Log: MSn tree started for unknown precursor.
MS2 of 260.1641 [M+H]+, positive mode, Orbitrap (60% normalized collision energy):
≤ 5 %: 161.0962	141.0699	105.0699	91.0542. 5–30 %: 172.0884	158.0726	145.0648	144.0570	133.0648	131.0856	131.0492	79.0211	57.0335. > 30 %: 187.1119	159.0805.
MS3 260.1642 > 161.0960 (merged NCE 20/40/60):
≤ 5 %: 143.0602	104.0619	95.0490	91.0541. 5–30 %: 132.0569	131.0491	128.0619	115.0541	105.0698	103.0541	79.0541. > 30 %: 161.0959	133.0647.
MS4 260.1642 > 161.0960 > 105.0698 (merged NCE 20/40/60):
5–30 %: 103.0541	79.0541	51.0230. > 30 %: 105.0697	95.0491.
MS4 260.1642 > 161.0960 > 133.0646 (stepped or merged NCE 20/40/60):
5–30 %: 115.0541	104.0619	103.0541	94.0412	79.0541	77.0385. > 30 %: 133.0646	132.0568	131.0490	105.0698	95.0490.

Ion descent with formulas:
C16H22NO2+ -(C5H9NO)-> C11H13O+ -(C3H4O)-> C8H9+
C16H22NO2+ -(C5H9NO)-> C11H13O+ -(C2H4)-> C9H9O+
- Which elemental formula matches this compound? C16H21NO2
- Please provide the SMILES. CCC(=O)NCCC1CCc2ccc3c(c21)CCO3
- Chemical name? Ramelteon
